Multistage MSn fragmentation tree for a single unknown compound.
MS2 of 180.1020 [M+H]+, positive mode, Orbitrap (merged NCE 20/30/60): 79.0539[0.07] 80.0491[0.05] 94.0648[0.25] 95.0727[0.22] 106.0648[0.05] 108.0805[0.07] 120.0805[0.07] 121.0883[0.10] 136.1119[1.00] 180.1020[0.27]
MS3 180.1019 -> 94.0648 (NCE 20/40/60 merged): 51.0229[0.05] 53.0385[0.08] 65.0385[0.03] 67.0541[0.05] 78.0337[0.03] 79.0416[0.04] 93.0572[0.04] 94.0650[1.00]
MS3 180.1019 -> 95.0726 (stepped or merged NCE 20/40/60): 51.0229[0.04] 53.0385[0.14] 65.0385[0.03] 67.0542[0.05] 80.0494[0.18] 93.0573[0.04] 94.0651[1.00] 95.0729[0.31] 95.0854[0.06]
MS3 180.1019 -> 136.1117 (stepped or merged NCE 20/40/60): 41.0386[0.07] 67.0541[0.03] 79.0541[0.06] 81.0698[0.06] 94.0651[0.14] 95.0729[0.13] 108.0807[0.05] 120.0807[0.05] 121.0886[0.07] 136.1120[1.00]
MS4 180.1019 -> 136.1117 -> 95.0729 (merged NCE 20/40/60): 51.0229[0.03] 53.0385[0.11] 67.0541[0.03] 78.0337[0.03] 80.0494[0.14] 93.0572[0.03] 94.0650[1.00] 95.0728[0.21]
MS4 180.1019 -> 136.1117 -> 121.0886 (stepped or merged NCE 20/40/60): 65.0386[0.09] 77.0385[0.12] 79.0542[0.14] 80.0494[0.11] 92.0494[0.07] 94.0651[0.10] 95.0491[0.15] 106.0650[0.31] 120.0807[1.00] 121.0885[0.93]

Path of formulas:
C10H14NO2+ -(C4H6O2)-> C6H8N+
C10H14NO2+ -(C4H5O2)-> C6H9N+
C10H14NO2+ -(CO2)-> C9H14N+ -(C3H5)-> C6H9N+
C10H14NO2+ -(CO2)-> C9H14N+ -(CH3)-> C8H11N+
{"formula": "C10H13NO2", "smiles": "Cc1cc(C(=O)O)c(C)n1C1CC1"}
